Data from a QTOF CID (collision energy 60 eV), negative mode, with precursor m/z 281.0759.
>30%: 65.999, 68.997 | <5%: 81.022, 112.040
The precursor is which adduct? [M-H]-
What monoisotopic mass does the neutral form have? 282.0827
Which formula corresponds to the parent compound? C10H13F3N2O4
Main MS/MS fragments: 68.997 CF3-
What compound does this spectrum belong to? 3-methoxy-N-(1,1,1-trifluoro-2-hydroxypentan-3-yl)-1,2-oxazole-5-carboxamide
What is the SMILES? CCC(NC(=O)c1cc(OC)no1)C(O)C(F)(F)F
